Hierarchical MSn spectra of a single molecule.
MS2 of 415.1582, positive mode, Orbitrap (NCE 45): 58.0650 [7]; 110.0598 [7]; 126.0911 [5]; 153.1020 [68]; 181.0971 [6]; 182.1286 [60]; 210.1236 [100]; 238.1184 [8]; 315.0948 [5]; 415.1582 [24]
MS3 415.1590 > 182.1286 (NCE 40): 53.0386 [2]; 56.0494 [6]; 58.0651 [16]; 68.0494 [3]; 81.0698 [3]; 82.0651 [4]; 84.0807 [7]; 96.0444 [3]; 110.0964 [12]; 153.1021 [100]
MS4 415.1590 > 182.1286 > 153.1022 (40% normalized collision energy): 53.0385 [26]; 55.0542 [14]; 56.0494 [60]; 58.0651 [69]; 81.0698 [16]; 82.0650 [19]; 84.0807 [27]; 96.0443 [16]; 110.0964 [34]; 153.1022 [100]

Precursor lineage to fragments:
C18H22F3N4O4+ -(C9H6F3NO3)-> C9H16N3O+ -(CH3N)-> C8H13N2O+
1. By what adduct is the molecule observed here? [M+H]+
2. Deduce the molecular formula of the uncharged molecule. C18H21F3N4O4
3. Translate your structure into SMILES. CCN1CCC2(CC1)NC(=O)N(CC(=O)Nc1ccc(OC(F)(F)F)cc1)C2=O
